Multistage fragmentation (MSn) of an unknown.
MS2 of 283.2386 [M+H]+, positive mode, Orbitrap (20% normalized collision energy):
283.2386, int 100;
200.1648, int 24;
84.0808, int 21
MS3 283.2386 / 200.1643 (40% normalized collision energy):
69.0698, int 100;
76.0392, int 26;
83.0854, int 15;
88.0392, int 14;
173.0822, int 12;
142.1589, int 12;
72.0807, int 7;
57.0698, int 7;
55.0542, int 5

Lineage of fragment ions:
C16H31N2O2+, minus C5H9N gives C11H22NO2+
{"formula": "C16H30N2O2", "smiles": "CC1(C)CCC(C)(C)N(C(=O)COC2CCNCC2)C1"}
